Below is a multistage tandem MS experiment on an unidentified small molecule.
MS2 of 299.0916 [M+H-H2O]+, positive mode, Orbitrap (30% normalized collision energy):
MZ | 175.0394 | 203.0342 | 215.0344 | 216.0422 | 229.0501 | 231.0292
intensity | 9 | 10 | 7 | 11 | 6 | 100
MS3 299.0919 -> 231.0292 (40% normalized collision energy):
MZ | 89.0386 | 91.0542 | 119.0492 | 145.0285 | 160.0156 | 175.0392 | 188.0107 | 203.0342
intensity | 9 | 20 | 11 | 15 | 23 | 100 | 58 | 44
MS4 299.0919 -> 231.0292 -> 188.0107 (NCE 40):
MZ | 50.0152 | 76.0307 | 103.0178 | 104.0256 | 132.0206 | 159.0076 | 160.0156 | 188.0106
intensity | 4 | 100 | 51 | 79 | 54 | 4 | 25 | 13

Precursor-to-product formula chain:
C17H15O5+ -(C5H8)-> C12H7O5+ -(C2H3O)-> C10H4O4+
Which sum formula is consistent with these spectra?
C17H16O6
Biosynthetic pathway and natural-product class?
Shikimates and Phenylpropanoids / Coumarins / Furocoumarins
Substance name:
Apaensin
Give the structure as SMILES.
C=C(C)C(O)COc1c2ccoc2c(OC)c2oc(=O)ccc12
Taxa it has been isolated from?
Angelica dahurica
